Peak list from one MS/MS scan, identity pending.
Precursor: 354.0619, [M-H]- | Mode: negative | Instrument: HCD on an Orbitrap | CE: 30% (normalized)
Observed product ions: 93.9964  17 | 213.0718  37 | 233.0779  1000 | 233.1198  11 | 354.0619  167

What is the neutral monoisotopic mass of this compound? 355.0690. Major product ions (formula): 233.0779 C14H11F2O-, 213.0718 C14H10FO-. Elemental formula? C16H15F2NO4S. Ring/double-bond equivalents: 9. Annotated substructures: amide, phenol, sulfonamide, benzene ring, aryl fluoride. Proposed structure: c1(F)cc(C(C)C(=O)NS(C)(=O)=O)ccc1-c1ccc(O)c(F)c1.
